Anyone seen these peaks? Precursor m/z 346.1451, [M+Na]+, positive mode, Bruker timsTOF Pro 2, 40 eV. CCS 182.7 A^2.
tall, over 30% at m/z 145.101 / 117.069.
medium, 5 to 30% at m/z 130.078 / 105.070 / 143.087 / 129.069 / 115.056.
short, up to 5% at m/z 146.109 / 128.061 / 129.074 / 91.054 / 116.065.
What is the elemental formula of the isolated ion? C17H25NNaO3S+. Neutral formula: C17H25NO3S. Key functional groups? sulfonamide, benzene ring. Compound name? N-[cyclopropyl(2-methylphenyl)methyl]-1-(oxan-4-yl)methanesulfonamide. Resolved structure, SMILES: Cc1ccccc1C(NS(=O)(=O)CC1CCOCC1)C1CC1.
